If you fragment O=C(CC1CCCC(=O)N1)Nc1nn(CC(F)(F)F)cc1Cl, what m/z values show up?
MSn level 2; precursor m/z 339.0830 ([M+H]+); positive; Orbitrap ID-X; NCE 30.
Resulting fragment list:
mass	Abundance
55.0178	3
70.0650	2
98.0599	100
140.0706	12
200.0196	34
224.0198	3
242.0302	30
